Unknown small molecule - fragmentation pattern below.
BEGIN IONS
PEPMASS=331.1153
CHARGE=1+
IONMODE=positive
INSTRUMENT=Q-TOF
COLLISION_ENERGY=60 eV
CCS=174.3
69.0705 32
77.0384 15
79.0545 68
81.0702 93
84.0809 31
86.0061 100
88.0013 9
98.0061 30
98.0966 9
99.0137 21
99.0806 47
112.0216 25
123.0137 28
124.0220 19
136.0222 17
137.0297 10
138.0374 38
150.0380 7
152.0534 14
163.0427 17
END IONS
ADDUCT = [M+H]+
NEUTRAL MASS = 330.1072
PRECURSOR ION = C14H23N2O3S2+
FRAGMENTS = 138.0374 C7H8NS+; 99.0806 C6H11O+; 86.0061 C3H4NS+; 81.0702 C6H9+; 79.0545 C6H7+
DIAGNOSTIC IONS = 84.0809 = tetrahydropyridinium (piperidine type)
FORMULA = C14H22N2O3S2
RDBE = 5
GROUPS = sulfonamide; piperidine; thiazole
SMILES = O=S(=O)(CC1CCOCC1)N1CCCCC1c1nccs1
NAME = 1-[(oxan-4-yl)methanesulfonyl]-2-(1,3-thiazol-2-yl)piperidine
